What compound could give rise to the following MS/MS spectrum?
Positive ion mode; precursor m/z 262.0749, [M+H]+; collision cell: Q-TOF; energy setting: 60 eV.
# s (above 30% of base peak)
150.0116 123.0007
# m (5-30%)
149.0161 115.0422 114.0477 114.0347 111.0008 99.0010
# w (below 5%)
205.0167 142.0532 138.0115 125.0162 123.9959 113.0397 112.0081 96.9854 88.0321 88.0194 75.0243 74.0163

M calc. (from [M+H]+): 262.0749 - 1.0073 = 261.0676 Da
For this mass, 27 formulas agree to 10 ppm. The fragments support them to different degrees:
C13H12ClN3O +2.8 ppm, 100%
C12H12N3O2P +3.5 ppm, 100%
C6H9ClFN9 +8.7 ppm, 100%
Both C13H12ClN3O and C12H12N3O2P annotate the same product ions, yet the formula is C13H12ClN3O (+2.8 ppm, RDBE 9).
Key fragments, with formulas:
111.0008 C6H4Cl+, loss of C7H9N3O
75.0243 C6H3+, loss of C7H10ClN3O
Compound: O=C(NC1CC1)c1cc(-c2ccc(Cl)cc2)n[nH]1; Formula: C13H12ClN3O
